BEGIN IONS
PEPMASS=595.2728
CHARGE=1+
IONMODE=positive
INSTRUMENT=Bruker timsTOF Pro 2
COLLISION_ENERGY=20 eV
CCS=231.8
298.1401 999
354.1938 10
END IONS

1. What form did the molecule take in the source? [2M+H]+
2. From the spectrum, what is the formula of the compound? C13H19N3O5
3. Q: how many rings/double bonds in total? 6
